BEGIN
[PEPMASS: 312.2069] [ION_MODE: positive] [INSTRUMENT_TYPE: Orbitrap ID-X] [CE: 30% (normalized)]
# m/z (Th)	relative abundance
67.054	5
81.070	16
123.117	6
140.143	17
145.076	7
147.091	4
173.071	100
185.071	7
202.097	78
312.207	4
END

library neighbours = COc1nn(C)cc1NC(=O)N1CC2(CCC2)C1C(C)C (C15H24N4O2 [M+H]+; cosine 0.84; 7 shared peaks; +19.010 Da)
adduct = [M+H]+
candidate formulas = C19H25N3O (-0.4 ppm), C9H23F2N9O (+0.8 ppm), C11H27ClFN7 (-1.4 ppm), C14H25F4N3 (+3.7 ppm), C16H26FN3O2 (-4.1 ppm); 7 CHNOPSFCl formulas within 5 ppm
formula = C19H25N3O
precursor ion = C19H26N3O+
groups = urea; benzene ring; indole
smiles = Cn1ccc2ccc(NC(=O)N3CC4CCCCCCC43)cc21
